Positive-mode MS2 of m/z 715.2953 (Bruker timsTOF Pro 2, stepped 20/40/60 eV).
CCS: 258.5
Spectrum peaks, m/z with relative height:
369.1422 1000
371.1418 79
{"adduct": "[2M+Na]+", "formula": "C16H24F2N2O2S"}
